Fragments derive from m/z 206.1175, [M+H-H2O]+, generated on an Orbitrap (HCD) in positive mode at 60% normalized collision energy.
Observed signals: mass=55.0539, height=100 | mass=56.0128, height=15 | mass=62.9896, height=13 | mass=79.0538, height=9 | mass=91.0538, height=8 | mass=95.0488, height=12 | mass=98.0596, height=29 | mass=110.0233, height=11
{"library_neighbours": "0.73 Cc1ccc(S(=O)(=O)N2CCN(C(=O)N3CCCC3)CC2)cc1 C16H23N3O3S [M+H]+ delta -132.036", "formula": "C12H17NO3", "fragments": "110.0233 C5H4NO2+; 98.0596 C5H8NO+; 95.0488 C6H7O+; 91.0538 C7H7+; 79.0538 C6H7+; 56.0128 C2H2NO+; 55.0539 C4H7+", "rdbe": "5", "smiles": "O=C(O)C1CC=CCC1C(=O)N1CCCC1"}
